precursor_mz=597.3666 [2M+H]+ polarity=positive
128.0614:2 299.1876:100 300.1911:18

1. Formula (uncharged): C17H22N4O
2. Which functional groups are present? urea, benzene ring, pyrrolidine, pyrazole
3. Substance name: 3-ethyl-N-{[4-(1H-pyrazol-1-yl)phenyl]methyl}pyrrolidine-1-carboxamide
4. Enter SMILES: CCC1CCN(C(=O)NCc2ccc(-n3cccn3)cc2)C1
5. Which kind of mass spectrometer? Bruker timsTOF Pro 2
6. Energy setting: 20 eV
7. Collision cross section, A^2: 240.0
